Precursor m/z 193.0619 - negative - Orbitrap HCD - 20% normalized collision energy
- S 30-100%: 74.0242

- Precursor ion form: [M-H]-
- Neutral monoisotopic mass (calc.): 194.0691
- Deduce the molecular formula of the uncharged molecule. C9H10N2O3
- What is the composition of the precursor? C9H9N2O3-
- Exercise: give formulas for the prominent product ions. 74.0242 C2H4NO2-
- Neutral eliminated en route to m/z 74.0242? C7H5NO
- Which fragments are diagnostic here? 74.0242 = glycinate
- SMILES: O=C(O)CNC(=O)Nc1ccccc1
- What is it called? [(anilinocarbonyl)amino]acetic acid
